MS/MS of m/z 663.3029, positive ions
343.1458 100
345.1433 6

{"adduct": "[2M+Na]+", "neutral_mass": "320.1558", "formula": "C17H24N2O2S", "instrument": "Bruker timsTOF Pro 2", "collision_energy": "40 eV", "ccs": "258.1"}
